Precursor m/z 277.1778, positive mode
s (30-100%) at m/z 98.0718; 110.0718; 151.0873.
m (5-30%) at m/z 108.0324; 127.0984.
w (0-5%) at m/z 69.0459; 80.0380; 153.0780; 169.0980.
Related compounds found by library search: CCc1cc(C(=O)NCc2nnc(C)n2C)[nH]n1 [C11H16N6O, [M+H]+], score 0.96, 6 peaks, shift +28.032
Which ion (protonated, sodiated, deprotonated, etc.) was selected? [M+H]+
Formulas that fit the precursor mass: C15H23F3O (+1.5 ppm), C10H21FN6O2 (-1.7 ppm), C13H20N6O (+2.4 ppm), C11H25N4O2P (-3.6 ppm), C8H20F4N6 (+7.1 ppm); 13 CHNOPSFCl formulas within 10 ppm
Neutral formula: C13H20N6O
Assign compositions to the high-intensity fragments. 151.0873 C8H11N2O+; 110.0718 C5H8N3+; 98.0718 C4H8N3+
Hydrogen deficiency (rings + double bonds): 7
Proposed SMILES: Cc1nnc(CNC(=O)c2cc(CC(C)C)n[nH]2)n1C
Instrument: Bruker timsTOF Pro 2
CE: 40 eV
Collision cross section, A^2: 173.3
